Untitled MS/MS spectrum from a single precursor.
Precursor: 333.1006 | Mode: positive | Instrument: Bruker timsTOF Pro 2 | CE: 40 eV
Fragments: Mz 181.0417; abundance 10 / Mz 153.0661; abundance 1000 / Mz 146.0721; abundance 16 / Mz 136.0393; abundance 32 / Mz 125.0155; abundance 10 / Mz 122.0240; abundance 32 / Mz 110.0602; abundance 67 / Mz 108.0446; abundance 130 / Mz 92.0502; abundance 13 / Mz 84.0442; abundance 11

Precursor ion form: [M+H]+. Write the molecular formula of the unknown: C17H17ClN2O3. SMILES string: Cn1cc(C(=O)NC2CCCOc3cc(Cl)ccc32)ccc1=O.
